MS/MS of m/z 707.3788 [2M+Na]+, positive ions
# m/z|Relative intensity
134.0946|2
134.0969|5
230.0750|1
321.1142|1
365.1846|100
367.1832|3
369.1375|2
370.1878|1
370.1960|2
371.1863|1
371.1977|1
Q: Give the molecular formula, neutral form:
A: C20H26N2O3
Q: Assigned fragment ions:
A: 365.1846 C20H26N2NaO3+; 134.0969 C9H12N+
Q: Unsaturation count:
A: 9
Q: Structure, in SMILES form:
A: CCOc1ccc(NC(=O)CNc2cc(C)ccc2C)cc1OCC
Q: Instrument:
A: Bruker timsTOF Pro 2
Q: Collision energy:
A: 60 eV
Q: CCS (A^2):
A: 261.5
